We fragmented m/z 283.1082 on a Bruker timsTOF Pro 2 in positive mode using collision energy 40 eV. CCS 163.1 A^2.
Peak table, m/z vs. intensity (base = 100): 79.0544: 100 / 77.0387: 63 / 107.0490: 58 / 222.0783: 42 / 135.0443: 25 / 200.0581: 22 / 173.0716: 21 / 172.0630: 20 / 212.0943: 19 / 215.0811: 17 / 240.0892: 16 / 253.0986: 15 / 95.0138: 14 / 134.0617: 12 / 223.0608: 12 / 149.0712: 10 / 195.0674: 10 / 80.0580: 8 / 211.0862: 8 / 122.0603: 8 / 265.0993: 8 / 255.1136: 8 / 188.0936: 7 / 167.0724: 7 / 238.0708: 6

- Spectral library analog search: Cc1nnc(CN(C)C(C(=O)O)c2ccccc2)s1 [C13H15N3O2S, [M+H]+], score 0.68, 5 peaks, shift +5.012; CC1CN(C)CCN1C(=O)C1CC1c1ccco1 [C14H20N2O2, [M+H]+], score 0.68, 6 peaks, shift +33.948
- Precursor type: [M+H]+
- Determine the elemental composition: C16H14N2O3
- What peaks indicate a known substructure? 77.0387 = phenyl
- Which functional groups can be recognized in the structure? methoxy; benzene ring; furan
- Structure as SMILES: COc1ccc(-c2noc(C3CC3c3ccco3)n2)cc1
